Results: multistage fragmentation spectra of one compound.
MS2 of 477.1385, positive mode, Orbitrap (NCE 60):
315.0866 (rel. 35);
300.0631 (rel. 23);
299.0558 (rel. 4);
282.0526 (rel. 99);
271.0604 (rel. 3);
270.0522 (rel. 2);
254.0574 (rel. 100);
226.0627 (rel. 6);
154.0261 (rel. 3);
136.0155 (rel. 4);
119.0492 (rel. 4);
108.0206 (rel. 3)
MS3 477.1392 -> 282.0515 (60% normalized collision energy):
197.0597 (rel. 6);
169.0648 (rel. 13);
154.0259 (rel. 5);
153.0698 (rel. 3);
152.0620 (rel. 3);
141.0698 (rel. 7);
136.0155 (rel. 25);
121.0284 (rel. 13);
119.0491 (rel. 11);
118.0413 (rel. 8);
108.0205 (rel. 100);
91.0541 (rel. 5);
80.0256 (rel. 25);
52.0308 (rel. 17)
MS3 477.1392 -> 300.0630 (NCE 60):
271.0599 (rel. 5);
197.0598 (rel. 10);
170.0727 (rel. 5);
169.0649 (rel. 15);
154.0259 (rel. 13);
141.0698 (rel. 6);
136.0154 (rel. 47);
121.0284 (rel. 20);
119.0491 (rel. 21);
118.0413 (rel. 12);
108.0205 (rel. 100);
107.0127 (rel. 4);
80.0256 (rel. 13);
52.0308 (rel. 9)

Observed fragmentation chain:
C23H25O11+ -(C7H15O6)-> C16H10O5+
C23H25O11+ -(C7H13O5)-> C16H12O6+
1. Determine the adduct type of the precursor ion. [M+H]+
2. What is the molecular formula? C23H24O11
3. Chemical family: Flavonoids / Flavonoid glycosides
4. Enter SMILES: COc1cc2oc(-c3ccc(OC4OC(CO)C(O)C(O)C4O)cc3)cc(=O)c2c(O)c1OC
5. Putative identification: Cirsimarin
6. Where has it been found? Microtea debilis, Cirsium rhinoceros, Cirsium maritimum and others
